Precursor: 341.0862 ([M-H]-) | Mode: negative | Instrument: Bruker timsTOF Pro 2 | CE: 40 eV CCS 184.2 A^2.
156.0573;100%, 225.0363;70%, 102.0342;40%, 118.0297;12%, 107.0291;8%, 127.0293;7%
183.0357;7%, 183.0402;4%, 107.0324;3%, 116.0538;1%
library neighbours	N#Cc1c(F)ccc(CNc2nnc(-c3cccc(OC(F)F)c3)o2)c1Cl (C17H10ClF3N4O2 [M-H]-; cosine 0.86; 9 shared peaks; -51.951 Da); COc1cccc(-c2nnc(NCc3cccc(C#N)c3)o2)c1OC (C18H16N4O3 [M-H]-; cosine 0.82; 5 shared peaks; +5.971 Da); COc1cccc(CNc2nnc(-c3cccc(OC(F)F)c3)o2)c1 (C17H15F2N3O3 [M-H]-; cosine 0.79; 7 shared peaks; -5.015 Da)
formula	C17H12F2N4O2
smiles	c1cc(C#N)cc(CNc2nnc(-c3cccc(OC(F)F)c3)o2)c1
name	3-[({5-[3-(difluoromethoxy)phenyl]-1,3,4-oxadiazol-2-yl}amino)methyl]benzonitrile
